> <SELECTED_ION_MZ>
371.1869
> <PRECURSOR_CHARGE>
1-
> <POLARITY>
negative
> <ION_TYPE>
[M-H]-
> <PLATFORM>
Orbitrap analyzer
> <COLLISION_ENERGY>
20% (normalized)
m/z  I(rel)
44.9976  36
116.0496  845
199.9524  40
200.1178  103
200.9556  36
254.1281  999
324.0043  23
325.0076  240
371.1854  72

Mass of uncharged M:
372.1950
Which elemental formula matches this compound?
C23H24N4O
Label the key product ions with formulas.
254.1281 C15H16N3O-, 200.1178 C12H14N3-, 116.0496 C8H6N-
Substructures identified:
amide, benzene ring, indole, piperidine, imidazole
Assigned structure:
O=C(CCn1ccc2ccccc21)N1CCCCC1c1nc2ccccc2[nH]1
